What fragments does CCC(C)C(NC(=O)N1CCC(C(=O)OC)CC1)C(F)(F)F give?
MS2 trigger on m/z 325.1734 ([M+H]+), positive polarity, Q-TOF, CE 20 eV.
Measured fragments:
**strong (over 30%)** 142.087 [C7H12NO2+], 144.103 [C7H14NO2+], 170.082 [C8H12NO3+]
**medium (5 to 30%)** 112.077 [C6H10NO+], 325.174 [C14H24F3N2O3+]
